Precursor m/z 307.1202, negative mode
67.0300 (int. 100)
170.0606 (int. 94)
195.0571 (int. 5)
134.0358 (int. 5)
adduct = [M-H]-
candidate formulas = C17H16N4O2 (+0.5 ppm), C11H22Cl2N6 (-2.7 ppm), C12H16F4N4O (+4.7 ppm), C10H21N4O5P (+8.2 ppm); 36 CHNOPSFCl formulas within 10 ppm
formula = C17H16N4O2
fragments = 195.0571 C12H7N2O-; 170.0606 C11H8NO-; 67.0300 C3H3N2-
groups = amide; benzene ring; pyridine; imidazole
smiles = O=C(NCCn1ccnc1)c1ccc(-c2ccccc2)[nH]c1=O
instrument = Bruker timsTOF Pro 2
collision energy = 60 eV
ccs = 179.8
